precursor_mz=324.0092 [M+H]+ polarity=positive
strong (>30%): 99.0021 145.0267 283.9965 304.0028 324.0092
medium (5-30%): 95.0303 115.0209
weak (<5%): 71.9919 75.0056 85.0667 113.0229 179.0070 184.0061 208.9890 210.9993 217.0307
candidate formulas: C6H12Cl2FN5O3S (-0.8 ppm), C9H7F2N3O6S (-1.4 ppm), C10H8F3N3O2S2 (+2.8 ppm), C9H10ClF4NO3S (+4.1 ppm), C12H9N3O4S2 (-4.7 ppm); 82 CHNOPSFCl formulas within 10 ppm
formula: C10H8F3N3O2S2
neutral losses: FH (hydrogen fluoride) to 304.0028
smiles: Cc1nnc(NS(=O)(=O)c2ccccc2C(F)(F)F)s1
name: N-(5-methyl-1,3,4-thiadiazol-2-yl)-2-(trifluoromethyl)benzene-1-sulfonamide
instrument: Bruker timsTOF Pro 2
collision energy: stepped 20/40/60 eV
ccs: 224.9
